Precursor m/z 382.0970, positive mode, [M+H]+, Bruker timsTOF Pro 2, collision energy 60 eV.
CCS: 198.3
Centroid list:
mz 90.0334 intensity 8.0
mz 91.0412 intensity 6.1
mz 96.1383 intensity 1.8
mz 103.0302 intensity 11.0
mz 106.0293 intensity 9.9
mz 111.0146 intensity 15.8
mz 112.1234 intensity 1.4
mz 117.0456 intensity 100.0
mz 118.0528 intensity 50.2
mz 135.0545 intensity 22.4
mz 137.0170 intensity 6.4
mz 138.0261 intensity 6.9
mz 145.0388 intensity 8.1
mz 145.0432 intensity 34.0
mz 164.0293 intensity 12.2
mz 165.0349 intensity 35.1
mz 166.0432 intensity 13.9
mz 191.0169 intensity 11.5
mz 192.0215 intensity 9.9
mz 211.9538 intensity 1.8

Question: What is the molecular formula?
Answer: C18H15N5O3S
Question: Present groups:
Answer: amide; carbamate; benzene ring; pyridine; thiazole
Question: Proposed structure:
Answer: CCOC(=O)Nc1nc2ccc(NC(=O)c3ccnc4[nH]ccc34)cc2s1
